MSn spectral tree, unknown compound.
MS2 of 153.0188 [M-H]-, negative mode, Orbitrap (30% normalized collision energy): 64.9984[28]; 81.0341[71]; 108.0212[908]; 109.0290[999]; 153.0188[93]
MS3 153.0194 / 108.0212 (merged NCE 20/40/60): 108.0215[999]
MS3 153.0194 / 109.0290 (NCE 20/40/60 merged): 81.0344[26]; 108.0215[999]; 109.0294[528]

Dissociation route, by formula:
C7H5O4-, minus CHO2 gives C6H4O2-
C7H5O4-, minus CO2 gives C6H5O2-
Formula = C7H6O4
Class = Benzenoids > Benzene and substituted derivatives > Benzoic acids and derivatives
Name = 2,5-DIHYDROXYBENZOIC ACID
Smiles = Oc1ccc(O)c(C(=O)O)c1
